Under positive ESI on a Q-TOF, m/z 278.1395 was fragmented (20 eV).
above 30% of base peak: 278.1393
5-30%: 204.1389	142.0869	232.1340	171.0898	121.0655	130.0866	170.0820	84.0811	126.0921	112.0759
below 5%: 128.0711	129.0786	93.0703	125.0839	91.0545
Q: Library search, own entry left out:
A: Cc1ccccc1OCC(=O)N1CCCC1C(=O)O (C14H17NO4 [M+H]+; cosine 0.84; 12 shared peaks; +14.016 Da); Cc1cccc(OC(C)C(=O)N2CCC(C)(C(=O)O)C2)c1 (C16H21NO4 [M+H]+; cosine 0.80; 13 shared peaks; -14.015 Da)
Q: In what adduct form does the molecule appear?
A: [M+H]+
Q: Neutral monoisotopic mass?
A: 277.1314
Q: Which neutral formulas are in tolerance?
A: C16H15N5 (-1.9 ppm), C15H19NO4 (+2.9 ppm), C10H20ClN5O2 (+6.0 ppm), C16H20FNS (+7.8 ppm); 16 CHNOPSFCl formulas within 10 ppm
Q: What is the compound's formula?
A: C15H19NO4
Q: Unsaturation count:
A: 7
Q: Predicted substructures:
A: carboxylic acid; amide; benzene ring; pyrrolidine
Q: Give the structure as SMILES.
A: Cc1ccc(OCC(=O)N2CCC(C)(C(=O)O)C2)cc1
